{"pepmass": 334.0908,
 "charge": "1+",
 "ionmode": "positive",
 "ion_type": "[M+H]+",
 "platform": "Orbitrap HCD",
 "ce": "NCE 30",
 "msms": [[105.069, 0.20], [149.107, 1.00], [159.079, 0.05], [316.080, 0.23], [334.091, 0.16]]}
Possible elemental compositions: C11H15F4NO6 (-0.1 ppm), C15H10F3N5O (-0.7 ppm), C18H9F2N5 (+2.8 ppm), C16H15NO7 (-4.0 ppm); 38 CHNOPSFCl formulas within 5 ppm. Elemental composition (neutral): C15H10F3N5O.
